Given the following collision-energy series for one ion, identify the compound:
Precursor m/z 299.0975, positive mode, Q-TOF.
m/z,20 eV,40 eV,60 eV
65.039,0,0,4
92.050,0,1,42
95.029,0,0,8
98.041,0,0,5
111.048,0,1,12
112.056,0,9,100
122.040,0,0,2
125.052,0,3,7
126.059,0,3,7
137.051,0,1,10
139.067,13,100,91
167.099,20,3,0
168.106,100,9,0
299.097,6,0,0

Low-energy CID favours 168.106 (C9H13FN2+), whereas high-energy CID favours 112.056 (C6H7FN+).
adduct	[M+H]+
fragments	168.106 C9H13FN2+, 167.099 C9H12FN2+, 139.067 C7H8FN2+, 137.051 C7H6FN2+, 112.056 C6H7FN+, 92.050 C6H6N+
formula	C12H15FN4O2S
smiles	CCCNc1cccc(F)c1NS(=O)(=O)c1c[nH]cn1
